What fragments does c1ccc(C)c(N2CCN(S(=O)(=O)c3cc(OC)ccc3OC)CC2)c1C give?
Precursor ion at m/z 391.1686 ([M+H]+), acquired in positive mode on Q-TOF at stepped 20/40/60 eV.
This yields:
105.070	3
132.081	3
133.089	3
148.113	100
189.139	5
190.147	7
391.170	37
CCS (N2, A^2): 190.8
